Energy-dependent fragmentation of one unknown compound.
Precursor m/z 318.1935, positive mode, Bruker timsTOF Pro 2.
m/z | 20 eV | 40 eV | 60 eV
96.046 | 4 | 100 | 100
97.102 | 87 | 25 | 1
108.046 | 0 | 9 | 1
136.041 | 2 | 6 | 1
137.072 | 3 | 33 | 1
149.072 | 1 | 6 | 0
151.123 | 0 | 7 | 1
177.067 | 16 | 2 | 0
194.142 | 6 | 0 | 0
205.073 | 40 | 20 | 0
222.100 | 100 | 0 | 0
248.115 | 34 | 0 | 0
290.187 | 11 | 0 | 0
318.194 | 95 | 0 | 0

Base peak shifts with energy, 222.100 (C9H12N5O2+) first, then 96.046 (C5H6NO+) at the top of the ramp.
Question: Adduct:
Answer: [M+H]+
Question: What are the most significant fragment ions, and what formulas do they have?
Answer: 248.115 C11H14N5O2+, 222.100 C9H12N5O2+, 205.073 C9H9N4O2+, 97.102 C7H13+, 96.046 C5H6NO+
Question: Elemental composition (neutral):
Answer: C16H23N5O2
Question: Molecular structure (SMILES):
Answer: Cc1cc(Cn2nnc(C(=O)N3C(C)CCC3(C)C)c2C)on1
